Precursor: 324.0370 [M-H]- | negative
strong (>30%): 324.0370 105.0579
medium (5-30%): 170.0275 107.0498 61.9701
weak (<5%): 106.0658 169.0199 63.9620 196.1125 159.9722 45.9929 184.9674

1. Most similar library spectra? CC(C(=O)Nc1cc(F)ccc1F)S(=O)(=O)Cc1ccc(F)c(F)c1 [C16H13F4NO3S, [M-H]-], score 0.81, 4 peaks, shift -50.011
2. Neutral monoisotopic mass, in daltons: 325.0442
3. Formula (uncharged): C14H15NO4S2
4. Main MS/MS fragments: 170.0275 C7H8NO2S-, 61.9701 NOS-
5. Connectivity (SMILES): Cc1ccc(S(=O)(=O)NS(=O)(=O)c2ccc(C)cc2)cc1
6. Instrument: Orbitrap ID-X
7. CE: merged NCE 20/60
